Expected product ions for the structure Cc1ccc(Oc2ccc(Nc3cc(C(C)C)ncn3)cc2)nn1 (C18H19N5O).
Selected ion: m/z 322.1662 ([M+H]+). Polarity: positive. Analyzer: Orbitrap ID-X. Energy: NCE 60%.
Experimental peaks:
65.0384:14[C5H5+] 67.0540:68[C5H7+] 91.0537:16 95.0600:14[C5H7N2+] 185.0710:37[C11H9N2O+] 196.0871:42[C12H10N3+] 197.0945:27[C12H11N3+] 198.1017:15[C12H12N3+] 212.0820:20[C12H10N3O+] 212.1183:37[C13H14N3+] 306.1355:100[C17H16N5O+]
